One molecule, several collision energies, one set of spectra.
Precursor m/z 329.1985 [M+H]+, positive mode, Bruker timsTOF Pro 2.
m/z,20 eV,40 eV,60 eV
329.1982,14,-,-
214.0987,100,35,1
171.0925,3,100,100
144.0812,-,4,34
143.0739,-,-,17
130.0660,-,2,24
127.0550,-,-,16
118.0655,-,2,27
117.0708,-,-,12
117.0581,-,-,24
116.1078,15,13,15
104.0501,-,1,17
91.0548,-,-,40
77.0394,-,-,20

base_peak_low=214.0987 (C12H12N3O+); base_peak_high=171.0925 (C11H11N2+)
1. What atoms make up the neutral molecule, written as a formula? C18H24N4O2
2. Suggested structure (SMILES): CC1(C)CN(C(=O)NCCc2ccn(-c3ccccc3)n2)CCO1
3. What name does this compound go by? 2,2-dimethyl-N-[2-(1-phenyl-1H-pyrazol-3-yl)ethyl]morpholine-4-carboxamide
